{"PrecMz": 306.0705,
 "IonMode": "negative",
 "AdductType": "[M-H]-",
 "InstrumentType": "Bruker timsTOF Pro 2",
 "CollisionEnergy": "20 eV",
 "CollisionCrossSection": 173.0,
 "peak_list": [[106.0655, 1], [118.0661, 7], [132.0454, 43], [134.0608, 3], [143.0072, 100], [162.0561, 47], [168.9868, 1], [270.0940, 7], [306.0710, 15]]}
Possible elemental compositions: C8H17Cl2F2N5O (-0.1 ppm), C16H15ClFNO2 (+0.8 ppm), C11H16Cl2FN5 (+3.6 ppm); 54 CHNOPSFCl formulas within 10 ppm
Which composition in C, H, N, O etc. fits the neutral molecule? C16H15ClFNO2
Interpreted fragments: 270.0940 C16H13FNO2-, 162.0561 C9H8NO2-, 143.0072 C7H5ClF-, 132.0454 C8H6NO-, 118.0661 C8H8N-
Which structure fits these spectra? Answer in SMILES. Cc1ccc(CO)cc1NC(=O)Cc1ccc(F)cc1Cl
Molecule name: 2-(2-chloro-4-fluorophenyl)-N-[5-(hydroxymethyl)-2-methylphenyl]acetamide
